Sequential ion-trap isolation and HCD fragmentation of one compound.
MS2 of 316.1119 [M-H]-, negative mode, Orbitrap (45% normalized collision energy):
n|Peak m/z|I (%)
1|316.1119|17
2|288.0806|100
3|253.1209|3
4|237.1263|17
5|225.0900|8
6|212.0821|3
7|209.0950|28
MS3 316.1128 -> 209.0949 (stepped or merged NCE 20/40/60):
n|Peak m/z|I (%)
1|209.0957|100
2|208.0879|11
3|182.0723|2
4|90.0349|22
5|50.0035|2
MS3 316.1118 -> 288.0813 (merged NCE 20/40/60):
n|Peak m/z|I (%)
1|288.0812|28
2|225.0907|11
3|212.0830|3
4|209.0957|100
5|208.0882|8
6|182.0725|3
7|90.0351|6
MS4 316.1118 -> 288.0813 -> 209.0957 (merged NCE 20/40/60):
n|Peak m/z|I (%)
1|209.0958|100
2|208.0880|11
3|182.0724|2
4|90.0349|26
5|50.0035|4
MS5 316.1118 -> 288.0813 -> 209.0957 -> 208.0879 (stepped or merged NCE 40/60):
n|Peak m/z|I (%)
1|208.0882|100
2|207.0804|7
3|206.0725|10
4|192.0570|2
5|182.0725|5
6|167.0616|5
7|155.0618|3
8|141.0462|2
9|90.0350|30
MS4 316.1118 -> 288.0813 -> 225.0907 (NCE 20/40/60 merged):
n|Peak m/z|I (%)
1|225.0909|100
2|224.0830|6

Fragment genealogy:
C16H18N3O2S- -(C3H7O2S)-> C13H11N3-
C16H18N3O2S- -(C2H4)-> C14H14N3O2S- -(CH3O2S)-> C13H11N3- -(H)-> C13H10N3-
1. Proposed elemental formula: C16H19N3O2S
2. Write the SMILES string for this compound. n1c(C2CCC2)cc(Nc2ccc(S(C)(=O)=O)cc2)nc1C
3. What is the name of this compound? 6-cyclobutyl-N-(4-methanesulfonylphenyl)-2-methylpyrimidin-4-amine
